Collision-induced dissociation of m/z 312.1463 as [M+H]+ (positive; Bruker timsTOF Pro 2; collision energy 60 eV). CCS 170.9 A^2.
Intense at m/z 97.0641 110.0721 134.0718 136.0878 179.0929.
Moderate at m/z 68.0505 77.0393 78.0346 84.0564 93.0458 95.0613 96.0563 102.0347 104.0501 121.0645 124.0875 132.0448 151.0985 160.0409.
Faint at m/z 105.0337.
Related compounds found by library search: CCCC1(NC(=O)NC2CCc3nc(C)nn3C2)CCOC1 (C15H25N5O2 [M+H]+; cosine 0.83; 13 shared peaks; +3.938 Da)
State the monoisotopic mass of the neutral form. 311.1382
Neutral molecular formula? C16H17N5O2
What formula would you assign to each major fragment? 179.0929 C8H11N4O+; 136.0878 C7H10N3+; 134.0718 C7H8N3+; 110.0721 C5H8N3+; 97.0641 C6H9O+
What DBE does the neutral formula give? 11
Functional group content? amide, benzene ring
Which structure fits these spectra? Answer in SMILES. Cc1nnc2n1CC(NC(=O)Cc1noc3ccccc13)CC2
